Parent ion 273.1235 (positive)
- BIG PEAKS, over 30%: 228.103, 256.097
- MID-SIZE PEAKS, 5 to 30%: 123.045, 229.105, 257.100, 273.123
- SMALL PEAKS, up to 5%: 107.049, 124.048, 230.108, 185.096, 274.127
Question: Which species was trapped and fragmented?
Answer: [M+H]+
Question: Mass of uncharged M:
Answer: 272.1161
Question: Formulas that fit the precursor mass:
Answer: C15H16N2O3 (+0.5 ppm), C12H17FN2O4 (-3.7 ppm), C7H21ClN6OS (-8.8 ppm); 28 CHNOPSFCl formulas within 10 ppm
Question: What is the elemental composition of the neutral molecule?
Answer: C15H16N2O3
Question: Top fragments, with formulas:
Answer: 256.097 C15H14NO3+, 228.103 C14H14NO2+, 123.045 C7H7O2+, 107.049 C7H7O+
Question: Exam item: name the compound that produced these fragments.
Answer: N-[4-(carbamoylmethyl)phenyl]-5-ethylfuran-2-carboxamide
Question: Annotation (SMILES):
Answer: CCc1ccc(C(=O)Nc2ccc(CC(N)=O)cc2)o1
Question: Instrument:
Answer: Bruker timsTOF Pro 2
Question: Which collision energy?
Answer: 20 eV
Question: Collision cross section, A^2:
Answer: 169.4
